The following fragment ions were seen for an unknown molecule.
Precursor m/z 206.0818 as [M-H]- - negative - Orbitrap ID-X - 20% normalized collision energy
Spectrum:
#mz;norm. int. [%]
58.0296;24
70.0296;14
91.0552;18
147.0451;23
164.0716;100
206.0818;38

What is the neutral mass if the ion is [M-H]-? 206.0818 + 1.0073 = 207.0891 Da.
4 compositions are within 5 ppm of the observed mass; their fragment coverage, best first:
C11H13NO3 -2.3 ppm, 100%
C5H14N5O2P +2.7 ppm, 100%
C6H14ClN5O +1.9 ppm, 90%
C9H15F2NS -1.2 ppm, 10%
Fragment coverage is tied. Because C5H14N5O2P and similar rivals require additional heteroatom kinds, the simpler C11H13NO3 is chosen (-2.3 ppm; RDBE 6).
Fragment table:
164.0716 C9H10NO2-, loss of ketene (C2H2O)
147.0451 C9H7O2-, loss of C2H5NO
91.0552 C7H7-, loss of C4H5NO3
70.0296 C3H4NO-, loss of C8H8O2
58.0296 C2H4NO-, loss of C9H8O2
Here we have N-Acetyl-L-phenylalanine, C11H13NO3, whose SMILES is CC(=O)NC(Cc1ccccc1)C(=O)O.
To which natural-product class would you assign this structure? Amino acids and Peptides; Small peptides
